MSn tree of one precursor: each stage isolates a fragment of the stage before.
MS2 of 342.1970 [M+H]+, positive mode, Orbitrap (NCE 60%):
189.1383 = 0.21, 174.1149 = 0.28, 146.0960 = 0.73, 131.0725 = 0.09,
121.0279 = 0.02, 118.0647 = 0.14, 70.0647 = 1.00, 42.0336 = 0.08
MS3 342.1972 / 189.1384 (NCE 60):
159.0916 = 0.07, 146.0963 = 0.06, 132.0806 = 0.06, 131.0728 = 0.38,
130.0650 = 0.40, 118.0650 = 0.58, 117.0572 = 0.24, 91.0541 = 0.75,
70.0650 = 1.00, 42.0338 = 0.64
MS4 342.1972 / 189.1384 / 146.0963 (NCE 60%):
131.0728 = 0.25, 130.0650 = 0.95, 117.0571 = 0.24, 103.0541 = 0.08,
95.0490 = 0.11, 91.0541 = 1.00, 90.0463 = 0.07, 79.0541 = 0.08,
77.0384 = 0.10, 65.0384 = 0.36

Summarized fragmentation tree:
C20H25FN3O+, minus C8H8FNO gives C12H17N2+, minus C2H5N gives C10H12N+
Formula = C20H24FN3O
Smiles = N(C(=O)CCN1CCN(c2ccccc2C)CC1)c1ccc(F)cc1
